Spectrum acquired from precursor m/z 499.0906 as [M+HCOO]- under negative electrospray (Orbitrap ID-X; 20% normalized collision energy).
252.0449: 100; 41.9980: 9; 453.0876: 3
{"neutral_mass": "454.0923", "formula": "C19H17F3N4O4S", "diagnostic_ions": "41.9980 = cyanate", "smiles": "CN(C)S(=O)(=O)c1ccc(-c2nnc(C(=O)NCc3ccc(C(F)(F)F)cc3)o2)cc1", "name": "5-[4-(DIMETHYLSULFAMOYL)PHENYL]-N-{[4-(TRIFLUOROMETHYL)PHENYL]METHYL}-1,3,4-OXADIAZOLE-2-CARBOXAMIDE"}
